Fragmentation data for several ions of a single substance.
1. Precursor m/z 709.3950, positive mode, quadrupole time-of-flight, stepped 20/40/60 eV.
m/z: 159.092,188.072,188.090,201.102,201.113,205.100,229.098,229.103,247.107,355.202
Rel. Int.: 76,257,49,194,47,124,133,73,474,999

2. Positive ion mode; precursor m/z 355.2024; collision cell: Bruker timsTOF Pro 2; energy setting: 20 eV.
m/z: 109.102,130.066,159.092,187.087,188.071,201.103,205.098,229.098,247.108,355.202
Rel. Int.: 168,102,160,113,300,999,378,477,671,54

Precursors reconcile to 354.1939 from 709.3950 as [2M+H]+, 354.1951 from 355.2024 as [M+H]+.
1. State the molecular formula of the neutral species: C21H26N2O3
2. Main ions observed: from the [M+H]+ precursor, 247.108 C13H15N2O3+, 229.098 C13H13N2O2+, 205.098 C11H13N2O2+, 201.103 C12H13N2O+, 188.071 C11H10NO2+
3. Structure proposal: CC(=O)NC(Cc1c[nH]c2ccccc12)C(=O)OCC1CC2CCC1C2
